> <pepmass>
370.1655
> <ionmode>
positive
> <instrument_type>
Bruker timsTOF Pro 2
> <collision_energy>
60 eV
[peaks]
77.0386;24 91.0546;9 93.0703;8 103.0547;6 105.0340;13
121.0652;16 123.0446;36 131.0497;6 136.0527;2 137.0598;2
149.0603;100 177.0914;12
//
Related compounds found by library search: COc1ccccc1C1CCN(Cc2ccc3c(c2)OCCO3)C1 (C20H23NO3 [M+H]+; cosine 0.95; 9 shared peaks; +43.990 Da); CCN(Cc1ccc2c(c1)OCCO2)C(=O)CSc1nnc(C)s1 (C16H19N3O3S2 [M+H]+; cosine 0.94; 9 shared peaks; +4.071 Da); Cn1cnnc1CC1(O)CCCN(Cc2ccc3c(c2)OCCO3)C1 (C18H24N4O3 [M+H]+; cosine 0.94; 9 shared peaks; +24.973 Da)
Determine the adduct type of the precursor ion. [M+H]+
Empirical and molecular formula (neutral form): C21H23NO5
What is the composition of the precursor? C21H24NO5+
SMILES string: CC(C)(C(=O)NCc1ccc2c(c1)OCCO2)c1ccc2c(c1)OCCO2
